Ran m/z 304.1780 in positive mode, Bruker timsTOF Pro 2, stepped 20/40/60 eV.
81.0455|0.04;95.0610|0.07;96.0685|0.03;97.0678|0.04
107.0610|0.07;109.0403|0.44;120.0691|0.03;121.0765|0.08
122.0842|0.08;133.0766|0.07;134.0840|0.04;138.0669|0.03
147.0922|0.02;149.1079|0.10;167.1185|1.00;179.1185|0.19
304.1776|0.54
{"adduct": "[M+H]+", "neutral_mass": "303.1695", "formula": "C15H21N5O2", "precursor_ion": "C15H22N5O2+", "name": "2-methyl-N-{[(2R,3S)-2-(1-methyl-1H-imidazol-2-yl)oxan-3-yl]methyl}-1H-imidazole-4-carboxamide", "smiles": "n1(C)ccnc1C1OCCCC1CNC(=O)c1c[nH]c(C)n1"}
